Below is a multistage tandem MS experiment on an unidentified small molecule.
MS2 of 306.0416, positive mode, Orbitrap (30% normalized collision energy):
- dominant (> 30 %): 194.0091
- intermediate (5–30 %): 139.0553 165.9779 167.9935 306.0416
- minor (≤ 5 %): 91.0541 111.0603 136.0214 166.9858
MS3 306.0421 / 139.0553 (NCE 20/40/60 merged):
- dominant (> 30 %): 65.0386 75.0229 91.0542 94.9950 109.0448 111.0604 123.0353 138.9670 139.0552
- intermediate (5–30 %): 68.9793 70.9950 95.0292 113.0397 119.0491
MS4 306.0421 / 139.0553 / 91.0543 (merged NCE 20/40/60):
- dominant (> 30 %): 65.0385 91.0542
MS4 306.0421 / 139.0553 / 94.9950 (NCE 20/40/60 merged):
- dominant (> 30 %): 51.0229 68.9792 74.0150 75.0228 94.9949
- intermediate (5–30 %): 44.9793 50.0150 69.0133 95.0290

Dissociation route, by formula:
C15H13FNOS2+, minus C7H5NS2 gives C8H8FO+, minus CHFO gives C7H7+
1. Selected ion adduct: [M+H]+
2. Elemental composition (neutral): C15H12FNOS2
3. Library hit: Bernzothiazole, 2-[2-(2-fluorophenoxy)ethylthio]-
4. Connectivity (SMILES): Fc1ccccc1OCCSc1nc2ccccc2s1
